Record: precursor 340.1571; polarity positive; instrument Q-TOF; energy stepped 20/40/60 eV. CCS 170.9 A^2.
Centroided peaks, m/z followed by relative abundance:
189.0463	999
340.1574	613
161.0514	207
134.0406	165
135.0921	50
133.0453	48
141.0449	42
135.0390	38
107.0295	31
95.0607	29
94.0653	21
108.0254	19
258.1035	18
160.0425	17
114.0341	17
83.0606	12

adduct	[M+H]+
formula	C18H18FN5O
smiles	Cn1cc(C2CCCN2C(=O)c2ccc(-n3cccn3)c(F)c2)cn1
